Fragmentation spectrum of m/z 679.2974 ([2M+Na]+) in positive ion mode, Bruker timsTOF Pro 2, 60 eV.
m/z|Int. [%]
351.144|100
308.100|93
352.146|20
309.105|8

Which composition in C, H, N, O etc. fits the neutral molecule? C17H20N4O3
Identify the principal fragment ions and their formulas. 351.144 C17H20N4NaO3+, 308.100 C15H15N3NaO3+
Structure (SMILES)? N1(C)CC(C(=O)Nc2ccn(CCOC)n2)c2ccccc2C1=O
